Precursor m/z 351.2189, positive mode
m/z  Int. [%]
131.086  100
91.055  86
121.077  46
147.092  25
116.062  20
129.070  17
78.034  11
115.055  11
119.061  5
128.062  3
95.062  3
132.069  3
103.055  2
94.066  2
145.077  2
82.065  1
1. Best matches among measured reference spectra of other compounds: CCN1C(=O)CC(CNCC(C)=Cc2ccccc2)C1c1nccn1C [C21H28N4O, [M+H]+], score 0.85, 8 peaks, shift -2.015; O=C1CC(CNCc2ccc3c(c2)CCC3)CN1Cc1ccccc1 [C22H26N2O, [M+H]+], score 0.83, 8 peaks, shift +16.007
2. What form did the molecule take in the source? [M+H]+
3. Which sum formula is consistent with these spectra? C21H26N4O
4. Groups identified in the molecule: amide; tertiary amine; benzene ring; pyridine; piperazine
5. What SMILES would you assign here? c12ccccc1CCCC2NC(=O)CN1CCN(c2ccccn2)CC1
6. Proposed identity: 2-[4-(pyridin-2-yl)piperazin-1-yl]-N-(1,2,3,4-tetrahydronaphthalen-1-yl)acetamide
7. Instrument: Bruker timsTOF Pro 2
8. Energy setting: 60 eV
9. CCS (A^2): 190.7
